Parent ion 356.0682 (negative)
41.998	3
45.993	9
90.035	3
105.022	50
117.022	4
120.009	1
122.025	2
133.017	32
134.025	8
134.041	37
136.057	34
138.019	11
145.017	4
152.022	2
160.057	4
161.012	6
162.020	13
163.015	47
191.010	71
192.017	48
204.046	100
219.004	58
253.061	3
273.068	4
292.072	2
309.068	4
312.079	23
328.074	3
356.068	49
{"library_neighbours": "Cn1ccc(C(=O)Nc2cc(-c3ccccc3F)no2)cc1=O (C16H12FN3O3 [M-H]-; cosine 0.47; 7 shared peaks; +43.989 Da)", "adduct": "[M-H]-", "formula": "C17H12FN3O5", "smiles": "O=C(Cn1c(=O)oc2cc([N+](=O)[O-])ccc21)N1CCc2ccc(F)cc21", "instrument": "Orbitrap ID-X", "collision_energy": "stepped or merged NCE 20/30/60"}
